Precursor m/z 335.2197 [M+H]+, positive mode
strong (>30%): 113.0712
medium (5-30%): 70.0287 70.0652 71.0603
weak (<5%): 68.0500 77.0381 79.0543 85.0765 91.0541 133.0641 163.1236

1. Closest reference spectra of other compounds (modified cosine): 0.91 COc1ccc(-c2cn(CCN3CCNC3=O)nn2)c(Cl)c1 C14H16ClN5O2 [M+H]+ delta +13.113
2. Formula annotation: C16H26N6O2
3. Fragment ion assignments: 163.1236 C10H15N2+, 113.0712 C5H9N2O+, 77.0381 C6H5+, 71.0603 C3H7N2+, 70.0652 C4H8N+, 70.0287 C3H4NO+, 68.0500 C4H6N+
4. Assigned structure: COCc1n[nH]c(C2CN(CCN3CCNC3=O)CC2C2CC2)n1
5. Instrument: Bruker timsTOF Pro 2
6. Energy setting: 60 eV
7. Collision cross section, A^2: 183.9
